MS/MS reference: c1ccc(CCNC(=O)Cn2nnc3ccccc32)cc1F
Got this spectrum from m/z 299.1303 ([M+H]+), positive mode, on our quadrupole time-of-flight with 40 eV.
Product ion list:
ProductMz,height
77.039,95
103.055,398
109.045,202
115.054,111
117.058,101
120.056,168
123.061,999
132.081,89
135.061,235
138.071,126
139.056,130
152.087,194
Collision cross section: 164.2
